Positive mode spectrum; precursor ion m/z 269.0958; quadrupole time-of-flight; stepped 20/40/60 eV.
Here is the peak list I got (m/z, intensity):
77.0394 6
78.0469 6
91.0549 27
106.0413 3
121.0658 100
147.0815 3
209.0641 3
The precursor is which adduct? [M+H]+. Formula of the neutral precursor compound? C12H16N2O3S. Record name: (2-{[(3-methoxyphenyl)methyl]sulfanyl}propanoyl)urea. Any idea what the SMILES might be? COc1cccc(CSC(C)C(=O)NC(N)=O)c1.
